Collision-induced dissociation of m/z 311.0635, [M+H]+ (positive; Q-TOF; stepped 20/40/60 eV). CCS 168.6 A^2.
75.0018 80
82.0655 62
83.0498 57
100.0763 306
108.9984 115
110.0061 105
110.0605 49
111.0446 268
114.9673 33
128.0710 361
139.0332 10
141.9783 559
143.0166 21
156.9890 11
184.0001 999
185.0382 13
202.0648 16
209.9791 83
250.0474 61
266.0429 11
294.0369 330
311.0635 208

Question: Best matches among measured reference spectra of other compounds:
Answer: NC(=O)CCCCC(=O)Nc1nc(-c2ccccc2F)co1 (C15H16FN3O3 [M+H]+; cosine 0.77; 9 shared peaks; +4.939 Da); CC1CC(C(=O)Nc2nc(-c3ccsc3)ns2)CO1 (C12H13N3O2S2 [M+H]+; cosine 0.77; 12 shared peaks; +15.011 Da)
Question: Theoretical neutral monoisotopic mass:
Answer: 310.0558
Question: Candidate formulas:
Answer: C12H14N4O2S2 (+1.3 ppm), C7H15ClF3N4O2P (-3.6 ppm), C11H10N4O7 (+4.1 ppm), C11H11ClN6O3 (-6.1 ppm); 79 CHNOPSFCl formulas within 10 ppm
Question: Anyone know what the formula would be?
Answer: C12H14N4O2S2
Question: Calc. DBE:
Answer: 8
Question: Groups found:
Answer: amide, thiophene
Question: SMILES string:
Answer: C(CCCC(=O)Nc1nc(-c2cccs2)ns1)C(N)=O
